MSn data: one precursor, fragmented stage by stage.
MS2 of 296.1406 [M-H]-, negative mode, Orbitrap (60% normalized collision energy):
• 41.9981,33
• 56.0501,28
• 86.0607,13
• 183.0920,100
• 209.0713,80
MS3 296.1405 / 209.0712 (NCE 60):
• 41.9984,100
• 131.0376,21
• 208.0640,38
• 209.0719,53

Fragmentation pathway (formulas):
C17H18N3O2-, minus C4H9NO gives C13H9N2O-
What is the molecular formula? C17H19N3O2. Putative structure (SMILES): Cc1ccc(-c2cccnc2)cc1NC(=O)N1CCOCC1.
